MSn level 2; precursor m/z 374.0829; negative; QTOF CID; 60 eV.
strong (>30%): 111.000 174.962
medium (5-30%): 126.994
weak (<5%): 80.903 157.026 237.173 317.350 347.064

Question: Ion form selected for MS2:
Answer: [M-H]-
Question: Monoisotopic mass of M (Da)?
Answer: 375.0907
Question: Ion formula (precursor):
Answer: C16H21ClNO5S-
Question: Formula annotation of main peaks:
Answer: 174.962 C6H4ClO2S-, 111.000 C6H4Cl-
Question: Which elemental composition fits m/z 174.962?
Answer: C6H4ClO2S-
Question: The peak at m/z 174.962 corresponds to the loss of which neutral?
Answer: C10H17NO3
Question: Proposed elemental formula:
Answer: C16H22ClNO5S
Question: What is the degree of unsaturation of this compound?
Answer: 6
Question: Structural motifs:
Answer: amide; sulfone; alcohol; benzene ring; aryl chloride
Question: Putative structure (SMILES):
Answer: O=C(CCS(=O)(=O)c1cccc(Cl)c1)NCC1(CO)CCOCC1
